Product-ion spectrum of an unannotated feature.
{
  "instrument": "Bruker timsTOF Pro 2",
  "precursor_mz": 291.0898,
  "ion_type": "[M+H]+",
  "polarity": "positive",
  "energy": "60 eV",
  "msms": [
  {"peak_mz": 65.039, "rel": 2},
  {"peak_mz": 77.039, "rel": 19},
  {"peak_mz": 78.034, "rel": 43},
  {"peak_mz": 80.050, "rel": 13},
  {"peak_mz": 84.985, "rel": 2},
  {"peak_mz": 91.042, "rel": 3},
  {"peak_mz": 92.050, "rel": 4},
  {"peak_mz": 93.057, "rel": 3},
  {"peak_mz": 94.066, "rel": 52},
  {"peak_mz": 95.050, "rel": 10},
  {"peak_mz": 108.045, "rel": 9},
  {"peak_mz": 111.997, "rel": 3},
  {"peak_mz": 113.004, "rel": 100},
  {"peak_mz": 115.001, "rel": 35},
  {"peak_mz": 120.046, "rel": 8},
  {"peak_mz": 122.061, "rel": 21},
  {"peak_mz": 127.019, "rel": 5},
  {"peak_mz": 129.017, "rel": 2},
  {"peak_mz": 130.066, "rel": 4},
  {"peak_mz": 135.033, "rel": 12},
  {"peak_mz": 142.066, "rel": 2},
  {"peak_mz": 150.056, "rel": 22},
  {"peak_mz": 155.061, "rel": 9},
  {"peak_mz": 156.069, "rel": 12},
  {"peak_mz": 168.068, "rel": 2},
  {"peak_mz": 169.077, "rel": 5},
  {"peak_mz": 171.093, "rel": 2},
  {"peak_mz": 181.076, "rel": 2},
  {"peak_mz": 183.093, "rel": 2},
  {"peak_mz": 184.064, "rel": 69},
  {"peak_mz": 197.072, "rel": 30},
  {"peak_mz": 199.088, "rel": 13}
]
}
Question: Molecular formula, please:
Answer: C15H15ClN2O2
Question: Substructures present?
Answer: amide, benzene ring, pyridine, aryl chloride
Question: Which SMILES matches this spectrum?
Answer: CCOc1ccccc1N(C)C(=O)c1ccncc1Cl
Question: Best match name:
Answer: 3-chloro-N-(2-ethoxyphenyl)-N-methylpyridine-4-carboxamide
